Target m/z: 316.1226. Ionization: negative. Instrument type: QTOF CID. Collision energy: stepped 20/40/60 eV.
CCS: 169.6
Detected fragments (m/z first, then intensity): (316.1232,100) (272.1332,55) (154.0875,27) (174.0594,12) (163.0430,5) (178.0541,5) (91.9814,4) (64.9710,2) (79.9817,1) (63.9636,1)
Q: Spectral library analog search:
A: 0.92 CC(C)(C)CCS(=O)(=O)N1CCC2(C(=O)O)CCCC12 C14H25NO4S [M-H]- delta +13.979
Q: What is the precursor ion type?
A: [M-H]-
Q: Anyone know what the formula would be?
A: C14H23NO5S
Q: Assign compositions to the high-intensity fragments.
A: 272.1332 C13H22NO3S-; 174.0594 C7H12NO2S-; 154.0875 C8H12NO2-
Q: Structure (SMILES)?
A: O=C(O)C12CCCC1CN(S(=O)(=O)CC1CCOCC1)C2
